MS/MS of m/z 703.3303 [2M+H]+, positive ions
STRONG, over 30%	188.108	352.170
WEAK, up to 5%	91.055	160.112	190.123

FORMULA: C17H25N3O3S
FRAGMENTS: 188.108 C12H14NO+
NAME: 1-methanesulfonyl-4-{[4-(pyrrolidine-1-carbonyl)phenyl]methyl}piperazine
SMILES: CS(=O)(=O)N1CCN(Cc2ccc(C(=O)N3CCCC3)cc2)CC1
INSTRUMENT: Bruker timsTOF Pro 2
COLLISION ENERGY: stepped 20/40/60 eV
CCS: 256.1
